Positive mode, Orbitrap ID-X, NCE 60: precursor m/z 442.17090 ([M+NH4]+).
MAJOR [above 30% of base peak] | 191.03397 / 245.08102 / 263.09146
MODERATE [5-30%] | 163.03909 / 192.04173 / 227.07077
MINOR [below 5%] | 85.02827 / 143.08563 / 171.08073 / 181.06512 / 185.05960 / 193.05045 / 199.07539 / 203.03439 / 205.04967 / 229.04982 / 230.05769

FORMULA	C20H24O10
NP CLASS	Shikimates and Phenylpropanoids > Coumarins > Furocoumarins
NAME	Rutarin
SMILES	CC(C)(O)C1Cc2cc3ccc(=O)oc3c(OC3OC(CO)C(O)C(O)C3O)c2O1
